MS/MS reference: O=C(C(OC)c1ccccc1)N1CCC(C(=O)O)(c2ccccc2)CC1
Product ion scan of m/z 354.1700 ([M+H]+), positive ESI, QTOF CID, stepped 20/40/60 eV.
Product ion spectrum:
294.149=100%[C19H20NO2+] 91.055=14%[C7H7+] 204.102=8%[C12H14NO2+] 158.097=7%[C11H12N+] 118.066=5%[C8H8N+] 322.144=4%[C20H20NO3+] 115.055=2%[C9H7+]
